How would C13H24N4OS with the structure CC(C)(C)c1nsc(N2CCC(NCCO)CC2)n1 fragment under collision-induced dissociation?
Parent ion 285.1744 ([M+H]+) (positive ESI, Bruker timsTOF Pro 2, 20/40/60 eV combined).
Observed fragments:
87.0012:6 109.0762:5 114.0374:15 141.0486:11 170.0752:37 212.1224:8 224.1226:57 285.1745:100
CCS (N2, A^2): 169.5
